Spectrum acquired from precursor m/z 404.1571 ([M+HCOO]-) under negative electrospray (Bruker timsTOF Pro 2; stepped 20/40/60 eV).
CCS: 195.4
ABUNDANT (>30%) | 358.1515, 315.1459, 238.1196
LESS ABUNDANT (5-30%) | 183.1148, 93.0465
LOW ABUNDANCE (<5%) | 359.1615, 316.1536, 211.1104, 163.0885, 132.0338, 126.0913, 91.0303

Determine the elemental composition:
C17H21N5O4
Write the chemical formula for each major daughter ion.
358.1515 C17H20N5O4-, 315.1459 C16H19N4O3-, 183.1148 C9H15N2O2-
Annotated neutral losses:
CH2O2 (formic acid from the adduct) to 358.1515
Resolved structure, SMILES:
CNC(=O)C12CCOCC1CN(C(=O)Cn1nc3ccccn3c1=O)C2
